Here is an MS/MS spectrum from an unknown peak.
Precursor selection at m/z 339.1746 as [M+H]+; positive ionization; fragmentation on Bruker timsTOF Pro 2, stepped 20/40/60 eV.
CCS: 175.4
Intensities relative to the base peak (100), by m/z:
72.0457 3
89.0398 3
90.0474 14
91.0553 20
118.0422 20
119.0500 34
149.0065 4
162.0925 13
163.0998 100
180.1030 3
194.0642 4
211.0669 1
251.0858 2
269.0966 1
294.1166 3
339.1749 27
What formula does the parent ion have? C17H27N2O3S+. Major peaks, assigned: 194.0642 C10H12NOS+, 163.0998 C10H13NO+, 162.0925 C10H12NO+, 149.0065 C8H5OS+, 119.0500 C8H7O+, 118.0422 C8H6O+, 91.0553 C7H7+, 90.0474 C7H6+. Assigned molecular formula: C17H26N2O3S. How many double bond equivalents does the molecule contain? 6. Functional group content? amide; benzene ring. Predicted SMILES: CCC(CC)NC(=O)CS(=O)Cc1cccc(C(=O)N(C)C)c1. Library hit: N,N-dimethyl-3-({[(pentan-3-yl)carbamoyl]methanesulfinyl}methyl)benzamide.
